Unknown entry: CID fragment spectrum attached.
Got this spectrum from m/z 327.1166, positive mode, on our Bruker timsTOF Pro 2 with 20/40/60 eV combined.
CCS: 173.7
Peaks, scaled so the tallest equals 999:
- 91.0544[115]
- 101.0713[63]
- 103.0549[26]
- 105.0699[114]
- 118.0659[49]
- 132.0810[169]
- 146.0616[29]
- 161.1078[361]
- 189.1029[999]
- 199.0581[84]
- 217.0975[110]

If [M+H]+ is correct, the neutral compound is 327.1166 - 1.0073 = 326.1093 Da.
Mass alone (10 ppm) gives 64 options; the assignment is C18H18N2O2S, error +1.3 ppm, RDBE 11.
Sub-formulas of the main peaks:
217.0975 C12H13N2O2+, loss of C6H6S
189.1029 C11H13N2O+, loss of C7H6OS
161.1078 C10H13N2+, loss of C8H6O2S
132.0810 C9H10N+, loss of C9H9NO2S
91.0544 C7H7+, loss of C11H12N2O2S; benzyl/tropylium
Give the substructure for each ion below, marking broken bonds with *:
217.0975 *C(C(=O)N1CCNC(=O)C1)c1ccccc1
91.0544 *C(*)c1ccccc1
The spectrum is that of 4-[2-phenyl-2-(phenylsulfanyl)acetyl]piperazin-2-one, C18H18N2O2S, SMILES O=C1CN(C(=O)C(Sc2ccccc2)c2ccccc2)CCN1.
